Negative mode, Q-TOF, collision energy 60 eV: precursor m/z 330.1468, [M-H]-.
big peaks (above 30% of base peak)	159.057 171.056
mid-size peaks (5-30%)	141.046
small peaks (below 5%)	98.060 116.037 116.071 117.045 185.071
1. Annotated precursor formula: C17H20N3O4-
2. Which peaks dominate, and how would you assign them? 171.056 C10H7N2O-; 159.057 C9H7N2O-; 141.046 C9H5N2-; 117.045 C7H5N2-; 116.071 C5H10NO2-
3. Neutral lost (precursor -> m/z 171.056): C7H13NO3
4. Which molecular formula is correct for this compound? C17H21N3O4
5. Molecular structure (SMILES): n1c(CCCC(=O)NC(C)CCC(=O)O)[nH]c(=O)c2ccccc12
